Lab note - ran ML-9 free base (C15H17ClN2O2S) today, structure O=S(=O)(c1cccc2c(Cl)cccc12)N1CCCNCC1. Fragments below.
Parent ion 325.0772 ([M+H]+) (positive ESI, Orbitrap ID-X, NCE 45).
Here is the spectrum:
{(44.049,33%) C2H6N+; (56.049,10%) C3H6N+; (57.057,5%) C3H7N+; (58.065,25%) C3H8N+; (68.049,23%) C4H6N+; (69.057,17%) C4H7N+; (70.065,24%) C4H8N+; (82.065,3%) C5H8N+; (85.076,15%) C4H9N2+; (99.091,100%) C5H11N2+; (177.010,6%); (179.026,14%); (189.022,14%); (224.978,5%) C10H6ClO2S+; (325.078,6%) C15H18ClN2O2S+}
